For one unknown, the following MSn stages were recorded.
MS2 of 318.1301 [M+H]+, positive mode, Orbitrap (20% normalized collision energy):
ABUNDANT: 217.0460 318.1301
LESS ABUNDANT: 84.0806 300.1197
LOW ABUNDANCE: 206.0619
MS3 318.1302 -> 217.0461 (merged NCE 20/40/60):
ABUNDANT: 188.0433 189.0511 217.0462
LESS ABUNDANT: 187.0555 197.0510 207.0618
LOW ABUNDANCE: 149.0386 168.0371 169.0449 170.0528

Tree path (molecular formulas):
C18H18F2NO2+ -(C5H11NO)-> C13H7F2O+
Suggest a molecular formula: C18H17F2NO2. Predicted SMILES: O=C(c1cccc(-c2c(F)cccc2F)c1)N1CCCC(O)C1.
